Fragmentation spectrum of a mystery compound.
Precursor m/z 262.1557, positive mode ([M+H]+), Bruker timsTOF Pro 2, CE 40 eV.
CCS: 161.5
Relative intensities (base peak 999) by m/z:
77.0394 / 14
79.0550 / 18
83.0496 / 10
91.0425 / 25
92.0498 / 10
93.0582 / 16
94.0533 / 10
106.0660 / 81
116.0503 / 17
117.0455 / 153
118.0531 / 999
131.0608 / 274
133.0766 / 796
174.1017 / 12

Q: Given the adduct [M+H]+, what is the neutral mass? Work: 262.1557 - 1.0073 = 261.1484 Da.
Within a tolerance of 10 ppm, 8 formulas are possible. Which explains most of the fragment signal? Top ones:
C7H19N9S 0.0 ppm, 7%
C14H19N3O2 +2.7 ppm, 99%
C9H20ClN7 +5.9 ppm, 2%
C7H16FN9O +8.6 ppm, 92%
Record: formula C14H19N3O2; mass accuracy +2.7 ppm; RDBE 7; chosen by fragment support.
Identify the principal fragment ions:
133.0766 C8H9N2+, loss of C6H11NO2
131.0608 C8H7N2+, loss of C6H13NO2
118.0531 C7H6N2+, loss of C7H14NO2
117.0455 C7H5N2+, loss of C7H15NO2
106.0660 C7H8N+, loss of C7H12N2O2
Possible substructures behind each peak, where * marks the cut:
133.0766 *C(c1ncccn1)C1CC1
131.0608 *C(c1ncccn1)C1CC1
Correct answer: C(NC(=O)C1(CC)COC1)(c1ncccn1)C1CC1 with formula C14H19N3O2
